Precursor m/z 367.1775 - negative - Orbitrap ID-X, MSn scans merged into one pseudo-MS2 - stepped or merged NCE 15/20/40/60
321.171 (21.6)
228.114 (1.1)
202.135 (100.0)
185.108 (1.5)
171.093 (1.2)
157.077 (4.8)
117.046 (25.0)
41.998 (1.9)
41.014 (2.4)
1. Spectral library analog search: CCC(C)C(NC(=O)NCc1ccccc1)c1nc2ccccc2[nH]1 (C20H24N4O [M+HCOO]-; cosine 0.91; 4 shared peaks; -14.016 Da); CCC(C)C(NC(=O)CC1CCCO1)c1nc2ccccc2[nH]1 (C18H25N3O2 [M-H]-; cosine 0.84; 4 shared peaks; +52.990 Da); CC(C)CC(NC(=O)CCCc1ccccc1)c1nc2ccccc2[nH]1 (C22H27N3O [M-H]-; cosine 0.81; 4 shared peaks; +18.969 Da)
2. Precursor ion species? [M+HCOO]-
3. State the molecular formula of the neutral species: C19H22N4O
4. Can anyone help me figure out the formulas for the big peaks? 321.171 C19H21N4O-, 202.135 C12H16N3-, 157.077 C10H9N2-, 117.046 C7H5N2-
5. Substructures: urea; benzene ring; imidazole
6. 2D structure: c1ccc2[nH]c(C(NC(=O)Nc3ccccc3)C(C)CC)nc2c1
